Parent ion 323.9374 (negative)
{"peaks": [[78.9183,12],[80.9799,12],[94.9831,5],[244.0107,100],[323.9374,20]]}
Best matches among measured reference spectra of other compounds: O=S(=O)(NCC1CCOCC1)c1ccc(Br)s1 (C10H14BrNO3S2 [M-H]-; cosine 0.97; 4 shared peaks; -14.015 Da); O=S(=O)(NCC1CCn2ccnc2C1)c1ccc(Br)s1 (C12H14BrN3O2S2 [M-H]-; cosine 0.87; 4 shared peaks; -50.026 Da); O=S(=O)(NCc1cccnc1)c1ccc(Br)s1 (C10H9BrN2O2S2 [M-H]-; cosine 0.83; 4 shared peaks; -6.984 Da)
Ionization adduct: [M-H]-
What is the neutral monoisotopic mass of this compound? 324.9442
Deduce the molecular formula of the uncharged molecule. C9H12BrNO3S2
Write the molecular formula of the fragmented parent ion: C9H11BrNO3S2-
Label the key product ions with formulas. 244.0107 C9H10NO3S2-, 80.9799 C4HS-, 78.9183 Br-
Characteristic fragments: 78.9183 = bromide
What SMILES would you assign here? O=S(=O)(NCC1CCCO1)c1ccc(Br)s1
MS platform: Orbitrap ID-X
Energy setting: 30% (normalized)
